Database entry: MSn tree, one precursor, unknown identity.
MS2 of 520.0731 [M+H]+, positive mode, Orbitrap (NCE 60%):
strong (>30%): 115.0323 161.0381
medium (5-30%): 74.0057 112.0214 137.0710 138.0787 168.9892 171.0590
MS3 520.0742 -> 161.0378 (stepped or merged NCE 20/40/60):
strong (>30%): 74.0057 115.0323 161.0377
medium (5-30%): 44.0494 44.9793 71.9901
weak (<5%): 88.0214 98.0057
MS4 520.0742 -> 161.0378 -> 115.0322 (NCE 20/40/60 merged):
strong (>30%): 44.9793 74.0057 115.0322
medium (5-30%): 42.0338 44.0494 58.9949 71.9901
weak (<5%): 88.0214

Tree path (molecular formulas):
C16H22N7O7S3+ -(C11H13N5O5S2)-> C5H9N2O2S+ -(CH2O2)-> C4H7N2S+
Give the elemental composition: C16H21N7O7S3
Structure, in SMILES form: COC1(NC(=O)CSCC(N)C(=O)O)C(=O)N2C(C(=O)O)=C(CSc3nnnn3C)CSC21
What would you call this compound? Cefminox
